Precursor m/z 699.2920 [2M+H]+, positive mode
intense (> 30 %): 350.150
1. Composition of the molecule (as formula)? C20H19N3O3
2. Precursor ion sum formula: C40H39N6O6+
3. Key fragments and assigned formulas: 350.150 C20H20N3O3+
4. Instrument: Bruker timsTOF Pro 2
5. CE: 20 eV
6. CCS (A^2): 269.2
